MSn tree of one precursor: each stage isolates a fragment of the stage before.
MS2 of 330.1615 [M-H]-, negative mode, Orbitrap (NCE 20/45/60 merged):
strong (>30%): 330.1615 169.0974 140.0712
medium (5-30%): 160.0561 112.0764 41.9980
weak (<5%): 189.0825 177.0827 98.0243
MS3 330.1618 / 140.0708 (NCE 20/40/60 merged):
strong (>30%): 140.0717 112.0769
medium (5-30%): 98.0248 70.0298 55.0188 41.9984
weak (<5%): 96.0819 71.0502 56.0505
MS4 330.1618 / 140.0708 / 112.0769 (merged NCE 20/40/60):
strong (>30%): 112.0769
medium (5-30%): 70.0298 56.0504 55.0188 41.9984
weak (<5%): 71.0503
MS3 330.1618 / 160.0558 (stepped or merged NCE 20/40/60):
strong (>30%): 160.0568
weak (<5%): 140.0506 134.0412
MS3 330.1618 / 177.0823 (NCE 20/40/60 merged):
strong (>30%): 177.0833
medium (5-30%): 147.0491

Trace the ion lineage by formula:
C18H21FN3O2-, minus C11H11FN2 gives C7H10NO2-, minus CO gives C6H10NO-
C18H21FN3O2-, minus C8H14N2O2 gives C10H7FN-
C18H21FN3O2-, minus C8H11NO2 gives C10H10FN2-
1. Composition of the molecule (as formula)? C18H22FN3O2
2. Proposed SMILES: CC(C)NC(=O)C1CC(=O)N(CCc2c[nH]c3ccc(F)cc23)C1
